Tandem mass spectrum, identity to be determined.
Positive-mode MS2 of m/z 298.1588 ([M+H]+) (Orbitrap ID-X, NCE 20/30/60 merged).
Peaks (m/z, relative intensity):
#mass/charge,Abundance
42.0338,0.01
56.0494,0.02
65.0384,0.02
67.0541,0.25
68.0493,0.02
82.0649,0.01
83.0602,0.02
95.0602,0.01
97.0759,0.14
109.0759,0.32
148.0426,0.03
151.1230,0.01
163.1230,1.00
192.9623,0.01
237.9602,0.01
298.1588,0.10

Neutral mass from [M+H]+: 298.1588 - 1.0073 = 297.1515 Da.
Taking C14H23N3O2S from the 12 candidates at 5 ppm (+1.4 ppm error, RDBE 5).
What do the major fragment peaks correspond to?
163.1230 C10H15N2+, loss of C4H9NO2S
109.0759 C6H9N2+, loss of C8H15NO2S
97.0759 C5H9N2+, loss of C9H15NO2S
67.0541 C5H7+, loss of C9H17N3O2S
The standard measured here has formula C14H23N3O2S and structure Cn1cc(CN2CCS(=O)(=O)CC2)c(C2CCCC2)n1.
